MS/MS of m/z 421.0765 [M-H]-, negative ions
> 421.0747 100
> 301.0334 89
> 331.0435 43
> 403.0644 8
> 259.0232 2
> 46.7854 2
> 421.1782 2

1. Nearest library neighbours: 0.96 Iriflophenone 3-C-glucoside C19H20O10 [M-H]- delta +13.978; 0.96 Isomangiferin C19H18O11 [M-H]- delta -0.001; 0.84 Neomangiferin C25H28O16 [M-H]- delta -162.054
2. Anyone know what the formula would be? C19H18O11
3. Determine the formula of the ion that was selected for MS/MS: C19H17O11-
4. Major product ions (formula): 403.0644 C19H15O10-, 331.0435 C16H11O8-, 301.0334 C15H9O7-
5. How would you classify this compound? Benzopyrans / 1-benzopyrans
6. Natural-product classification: Shikimates and Phenylpropanoids; Xanthones
7. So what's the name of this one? Mangiferin
8. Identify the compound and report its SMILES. c1(O)cc2c(=O)c3c(O)c(C4OC(CO)C(O)C(O)C4O)c(O)cc3oc2cc1O
9. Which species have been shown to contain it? Mangifera indica, Salacia reticulata, Hypericum sampsonii, Hypericum perforatum and 94 more
10. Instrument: Orbitrap ID-X
11. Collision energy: 20% (normalized)
